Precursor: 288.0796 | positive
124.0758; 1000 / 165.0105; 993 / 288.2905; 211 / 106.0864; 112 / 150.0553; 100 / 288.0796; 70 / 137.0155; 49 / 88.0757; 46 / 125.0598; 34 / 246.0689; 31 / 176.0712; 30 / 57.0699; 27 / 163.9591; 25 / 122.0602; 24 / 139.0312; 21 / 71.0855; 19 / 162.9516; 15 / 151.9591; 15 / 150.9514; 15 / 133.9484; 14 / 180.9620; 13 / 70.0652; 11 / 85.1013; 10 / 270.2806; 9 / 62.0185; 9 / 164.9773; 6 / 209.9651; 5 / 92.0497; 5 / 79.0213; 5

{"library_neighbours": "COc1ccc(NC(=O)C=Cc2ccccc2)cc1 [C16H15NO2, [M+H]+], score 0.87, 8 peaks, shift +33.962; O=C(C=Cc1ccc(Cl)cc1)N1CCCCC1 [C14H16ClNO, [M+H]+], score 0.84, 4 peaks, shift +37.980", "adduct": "[M+H]+", "neutral_mass": "287.0713", "candidate_formulas": "C7H16ClFN5O2P (+3.2 ppm), C14H10F5N (-3.5 ppm), C16H14ClNO2 (+3.5 ppm), C22H9N (-4.1 ppm), C10H16ClF2NO4 (-4.4 ppm); 19 CHNOPSFCl formulas within 5 ppm", "formula": "C16H14ClNO2", "class": "Phenylpropanoids and polyketides > Cinnamic acids and derivatives > Cinnamic acid amides", "groups": "amide, methoxy, benzene ring, aryl chloride", "smiles": "Clc1ccc(C=CC(=O)Nc2cccc(OC)c2)cc1", "instrument": "Orbitrap ID-X", "collision_energy": "NCE 30"}
